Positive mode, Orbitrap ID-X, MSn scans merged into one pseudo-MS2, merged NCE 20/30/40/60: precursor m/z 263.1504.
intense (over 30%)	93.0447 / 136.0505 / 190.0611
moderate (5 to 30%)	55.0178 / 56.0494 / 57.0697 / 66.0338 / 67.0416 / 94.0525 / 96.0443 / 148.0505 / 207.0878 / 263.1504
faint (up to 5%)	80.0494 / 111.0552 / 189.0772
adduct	[M+H]+
diagnostic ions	57.0697 = butyl cation
formula	C13H18N4O2
groups	amide, pyridine
smiles	CC(C)(C)NC(=O)CCn1nc2ccccn2c1=O
